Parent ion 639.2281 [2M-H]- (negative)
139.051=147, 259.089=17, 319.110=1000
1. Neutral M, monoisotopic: 320.1172
2. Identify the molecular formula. C16H17FN2O4
3. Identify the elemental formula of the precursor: C32H33F2N4O8-
4. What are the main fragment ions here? 319.110 C16H16FN2O4-, 139.051 C6H7N2O2-
5. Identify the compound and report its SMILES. Cc1noc(C)c1C(=O)NC(C)(CC(=O)O)c1cccc(F)c1
6. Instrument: Bruker timsTOF Pro 2
7. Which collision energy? stepped 20/40/60 eV
8. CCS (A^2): 238.6
